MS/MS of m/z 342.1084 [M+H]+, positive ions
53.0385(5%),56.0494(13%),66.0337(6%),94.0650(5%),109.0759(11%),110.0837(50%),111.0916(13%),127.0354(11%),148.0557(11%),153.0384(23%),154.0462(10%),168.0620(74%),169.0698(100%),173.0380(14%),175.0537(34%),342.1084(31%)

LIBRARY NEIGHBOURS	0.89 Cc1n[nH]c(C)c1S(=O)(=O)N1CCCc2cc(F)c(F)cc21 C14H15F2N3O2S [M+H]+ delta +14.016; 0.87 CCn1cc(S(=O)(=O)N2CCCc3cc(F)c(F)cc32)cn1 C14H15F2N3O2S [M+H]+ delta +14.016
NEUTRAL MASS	341.1010
CANDIDATE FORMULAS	C15H17F2N3O2S (+0.5 ppm), C10H20F5N3S2 (-2.2 ppm), C10H12F5N7O (-3.6 ppm); 40 CHNOPSFCl formulas within 5 ppm
FORMULA	C15H17F2N3O2S
SMILES	Cc1nn(C)c(C)c1S(=O)(=O)N1CCCc2cc(F)c(F)cc21
INSTRUMENT	Orbitrap ID-X, MSn scans merged into one pseudo-MS2
COLLISION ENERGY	stepped or merged NCE 20/30/40/60
